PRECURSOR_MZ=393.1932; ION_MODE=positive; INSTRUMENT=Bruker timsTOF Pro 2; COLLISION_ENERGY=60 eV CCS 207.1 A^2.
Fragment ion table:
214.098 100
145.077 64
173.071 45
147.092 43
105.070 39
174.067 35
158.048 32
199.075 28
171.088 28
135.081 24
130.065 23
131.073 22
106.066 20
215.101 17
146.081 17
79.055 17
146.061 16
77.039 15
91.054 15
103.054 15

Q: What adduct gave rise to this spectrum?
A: [M+H]+
Q: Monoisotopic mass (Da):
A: 392.1848
Q: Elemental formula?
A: C22H24N4O3
Q: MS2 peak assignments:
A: 214.098 C12H12N3O+, 173.071 C10H9N2O+, 158.048 C9H6N2O+, 147.092 C9H11N2+, 145.077 C9H9N2+, 135.081 C9H11O+, 130.065 C9H8N+, 105.070 C8H9+
Q: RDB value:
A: 13
Q: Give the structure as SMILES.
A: C(=O)(Nc1cc(C)nn1-c1ccc(C)cc1)C(=O)NC(C)c1ccccc1OC
